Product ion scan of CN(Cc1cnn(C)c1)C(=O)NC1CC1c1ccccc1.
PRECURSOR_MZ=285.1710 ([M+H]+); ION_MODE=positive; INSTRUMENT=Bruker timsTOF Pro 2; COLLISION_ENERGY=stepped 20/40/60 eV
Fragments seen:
91.0550 16 C7H7+
95.0602 100 C5H7N2+
118.0632 3 C8H8N+
138.0668 14 C6H8N3O+
228.1508 14
285.1695 34 C16H21N4O+
CCS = 241.2
